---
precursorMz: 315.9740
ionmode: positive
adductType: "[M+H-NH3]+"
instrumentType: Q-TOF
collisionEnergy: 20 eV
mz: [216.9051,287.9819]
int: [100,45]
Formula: C12H14BrClN2O2
Smiles: CC(C)(CNC(=O)c1ccc(Cl)cc1Br)C(N)=O
